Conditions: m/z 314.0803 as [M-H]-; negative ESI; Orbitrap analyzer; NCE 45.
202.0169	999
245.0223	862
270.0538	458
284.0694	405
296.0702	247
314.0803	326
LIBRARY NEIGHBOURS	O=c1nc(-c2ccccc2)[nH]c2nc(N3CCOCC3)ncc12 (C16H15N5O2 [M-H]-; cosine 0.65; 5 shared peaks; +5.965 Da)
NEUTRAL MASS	315.0887
FORMULA	C15H14ClN5O
FRAGMENTS	284.0694 C14H11ClN5-; 270.0538 C13H9ClN5-; 202.0169 C10H5ClN3-
GROUPS	nitrile; benzene ring; morpholine; pyrimidine; aryl chloride
SMILES	N#Cc1c(N)nc(N2CCOCC2)nc1-c1ccc(Cl)cc1
